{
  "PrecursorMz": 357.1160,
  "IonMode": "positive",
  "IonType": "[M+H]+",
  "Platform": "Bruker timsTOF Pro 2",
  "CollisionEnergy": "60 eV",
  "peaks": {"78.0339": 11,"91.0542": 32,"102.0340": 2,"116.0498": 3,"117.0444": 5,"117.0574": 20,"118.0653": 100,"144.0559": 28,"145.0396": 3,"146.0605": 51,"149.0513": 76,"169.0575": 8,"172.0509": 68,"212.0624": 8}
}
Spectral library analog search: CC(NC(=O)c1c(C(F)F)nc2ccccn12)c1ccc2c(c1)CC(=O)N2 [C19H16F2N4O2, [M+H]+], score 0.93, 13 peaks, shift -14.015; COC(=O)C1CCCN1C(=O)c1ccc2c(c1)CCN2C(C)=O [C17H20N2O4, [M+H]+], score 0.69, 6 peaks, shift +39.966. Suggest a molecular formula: C18H14F2N4O2. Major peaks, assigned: 172.0509 C9H6N3O+; 149.0513 C8H6FN2+; 146.0605 C9H8NO+; 118.0653 C8H8N+; 91.0542 C7H7+. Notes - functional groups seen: amide; lactam; benzene ring; pyridine; imidazole. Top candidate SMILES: O=C1Cc2cc(CNC(=O)c3c(C(F)F)nc4ccccn34)ccc2N1.
